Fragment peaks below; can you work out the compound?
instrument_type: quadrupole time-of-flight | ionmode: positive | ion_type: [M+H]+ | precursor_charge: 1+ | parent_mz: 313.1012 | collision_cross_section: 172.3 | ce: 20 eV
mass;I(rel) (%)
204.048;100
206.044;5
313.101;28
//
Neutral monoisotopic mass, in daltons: 312.0932
Top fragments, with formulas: 204.048 C11H10NOS+
What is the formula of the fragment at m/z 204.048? C11H10NOS+
Identify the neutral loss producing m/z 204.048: C6H7NO
What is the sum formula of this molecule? C17H16N2O2S
How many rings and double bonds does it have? 11
Can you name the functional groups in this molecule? methoxy, benzene ring, pyridine, thiazole
Compound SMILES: COc1ccc(-c2nc(COc3ccc(C)cn3)cs2)cc1
